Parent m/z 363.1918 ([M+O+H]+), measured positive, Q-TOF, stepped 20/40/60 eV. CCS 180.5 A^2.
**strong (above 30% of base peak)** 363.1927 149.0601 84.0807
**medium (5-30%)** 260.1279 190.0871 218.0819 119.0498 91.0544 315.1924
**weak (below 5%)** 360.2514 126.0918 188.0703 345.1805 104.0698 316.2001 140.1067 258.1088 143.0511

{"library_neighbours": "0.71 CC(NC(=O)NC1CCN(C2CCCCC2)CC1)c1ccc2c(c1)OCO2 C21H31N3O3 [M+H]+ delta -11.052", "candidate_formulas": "C19H26N2O4 (+1.0 ppm), C9H24F2N8O4 (+2.2 ppm), C22H28ClF (+9.4 ppm); 38 CHNOPSFCl formulas within 10 ppm", "formula": "C19H26N2O4", "fragments": "260.1279 C15H18NO3+, 218.0819 C12H12NO3+, 190.0871 C11H12NO2+, 149.0601 C9H9O2+, 126.0918 C7H12NO+, 119.0498 C8H7O+, 91.0544 C7H7+, 84.0807 C5H10N+", "smiles": "CC(C(=O)N1CCC(N2CCC(O)C2)CC1)c1ccc2c(c1)OCO2"}
